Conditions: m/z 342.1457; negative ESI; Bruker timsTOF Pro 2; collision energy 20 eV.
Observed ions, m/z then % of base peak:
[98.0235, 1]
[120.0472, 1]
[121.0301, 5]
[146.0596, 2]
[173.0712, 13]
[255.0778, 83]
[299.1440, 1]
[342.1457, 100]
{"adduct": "[M-H]-", "candidate_formulas": "C18H21N3O4 (-0.7 ppm), C19H17N7 (-4.6 ppm), C14H28F2NO2PS (-4.9 ppm), C15H28ClF2NOS (-5.4 ppm), C9H26N7O3PS (-7.5 ppm); 53 CHNOPSFCl formulas within 10 ppm", "formula": "C18H21N3O4", "smiles": "COCCN1CC(C(=O)NCc2coc(-c3ccccc3)n2)CC1=O"}
